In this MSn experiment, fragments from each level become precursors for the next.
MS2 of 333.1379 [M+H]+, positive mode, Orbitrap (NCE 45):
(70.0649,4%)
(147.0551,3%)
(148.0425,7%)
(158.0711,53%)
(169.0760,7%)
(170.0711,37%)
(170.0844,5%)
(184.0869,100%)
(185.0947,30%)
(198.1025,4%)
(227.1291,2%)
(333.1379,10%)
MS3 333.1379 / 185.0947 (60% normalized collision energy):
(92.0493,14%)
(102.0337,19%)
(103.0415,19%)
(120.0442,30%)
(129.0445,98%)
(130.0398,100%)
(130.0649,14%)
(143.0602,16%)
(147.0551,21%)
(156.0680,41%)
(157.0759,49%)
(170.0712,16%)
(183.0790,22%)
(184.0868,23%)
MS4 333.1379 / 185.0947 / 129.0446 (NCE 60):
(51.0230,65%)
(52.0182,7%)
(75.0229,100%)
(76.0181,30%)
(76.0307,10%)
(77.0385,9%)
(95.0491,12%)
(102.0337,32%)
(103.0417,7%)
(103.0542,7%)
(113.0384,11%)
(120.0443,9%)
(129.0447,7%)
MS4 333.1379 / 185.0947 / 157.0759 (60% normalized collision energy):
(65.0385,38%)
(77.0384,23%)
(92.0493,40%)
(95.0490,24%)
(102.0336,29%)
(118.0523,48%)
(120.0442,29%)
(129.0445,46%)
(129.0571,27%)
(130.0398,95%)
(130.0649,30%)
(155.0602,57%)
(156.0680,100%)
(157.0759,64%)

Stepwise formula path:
C16H21N4O2S+, minus C5H10NO2S gives C11H11N3+, minus C3H6N gives C8H5N2+
C16H21N4O2S+, minus C5H10NO2S gives C11H11N3+, minus CH2N gives C10H9N2+
{"formula": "C16H20N4O2S", "name": "N-methyl-N-{[1-(quinoxalin-2-yl)azetidin-3-yl]methyl}cyclopropanesulfonamide", "smiles": "CN(CC1CN(c2cnc3ccccc3n2)C1)S(=O)(=O)C1CC1"}
